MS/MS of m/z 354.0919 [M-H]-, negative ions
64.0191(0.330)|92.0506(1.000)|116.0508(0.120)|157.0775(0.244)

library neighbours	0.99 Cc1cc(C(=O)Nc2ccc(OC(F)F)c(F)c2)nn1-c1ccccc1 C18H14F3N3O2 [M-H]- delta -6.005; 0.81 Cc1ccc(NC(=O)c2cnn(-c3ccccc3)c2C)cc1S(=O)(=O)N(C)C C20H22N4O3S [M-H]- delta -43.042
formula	C18H17N3O3S
smiles	Cc1ccc(S(=O)(=O)NC(=O)c2cc(C)n(-c3ccccc3)n2)cc1
instrument	Orbitrap ID-X
collision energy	60% (normalized)
